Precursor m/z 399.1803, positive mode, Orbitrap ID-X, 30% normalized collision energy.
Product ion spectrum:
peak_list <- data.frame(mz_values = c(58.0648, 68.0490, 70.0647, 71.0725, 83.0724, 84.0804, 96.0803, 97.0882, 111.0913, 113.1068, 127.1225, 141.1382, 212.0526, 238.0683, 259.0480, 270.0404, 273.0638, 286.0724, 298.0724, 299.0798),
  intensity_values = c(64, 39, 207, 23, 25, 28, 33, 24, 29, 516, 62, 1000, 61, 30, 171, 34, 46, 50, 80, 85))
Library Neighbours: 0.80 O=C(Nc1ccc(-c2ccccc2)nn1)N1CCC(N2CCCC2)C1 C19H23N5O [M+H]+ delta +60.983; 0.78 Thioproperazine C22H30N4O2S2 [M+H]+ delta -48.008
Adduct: [M]+
Neutral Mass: 399.1803
Candidate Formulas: C20H30ClNO5 (-1.0 ppm), C22H29N3S2 (+1.4 ppm), C21H34ClNS2 (-3.2 ppm); 43 CHNOPSFCl formulas within 5 ppm
Formula: C22H29N3S2
Precursor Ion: C22H29N3S2+
Class: Organoheterocyclic compounds > Benzothiazines > Phenothiazines
Smiles: CCSc1ccc2c(c1)N(CCCN1CCN(C)CC1)c1ccccc1S2
Name: thiethylperazine
